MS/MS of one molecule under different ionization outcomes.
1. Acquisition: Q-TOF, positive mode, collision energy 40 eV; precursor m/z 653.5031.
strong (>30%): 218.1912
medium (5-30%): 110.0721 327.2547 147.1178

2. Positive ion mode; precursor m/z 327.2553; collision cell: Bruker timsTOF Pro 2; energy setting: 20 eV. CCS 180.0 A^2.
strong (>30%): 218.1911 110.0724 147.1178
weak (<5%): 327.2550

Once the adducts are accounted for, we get 326.2479 from 653.5031 as [2M+H]+; 326.2480 from 327.2553 as [M+H]+.
- Provide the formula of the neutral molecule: C20H30N4
- Can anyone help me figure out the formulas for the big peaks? from the [2M+H]+ precursor, 327.2547 C20H31N4+; 218.1912 C15H24N+; 147.1178 C11H15+; 110.0721 C5H8N3+
- Molecular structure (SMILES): CC(C)Cc1ccc(CNC(c2nnc3n2CCC3)C(C)C)cc1
